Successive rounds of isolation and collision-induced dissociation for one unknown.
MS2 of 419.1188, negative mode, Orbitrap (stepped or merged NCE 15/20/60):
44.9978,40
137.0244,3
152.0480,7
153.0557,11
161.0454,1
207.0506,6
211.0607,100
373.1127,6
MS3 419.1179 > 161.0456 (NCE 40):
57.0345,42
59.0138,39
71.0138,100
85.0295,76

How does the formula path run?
C17H23O12- -(C11H14O7)-> C6H9O5-
{"adduct": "[M+HCOO]-", "formula": "C16H22O10", "name": "C16H22O10", "smiles": "C1(OC(=O)c2cc(OC)c(OC)c(OC)c2)OC(CO)C(O)C(O)C1O"}
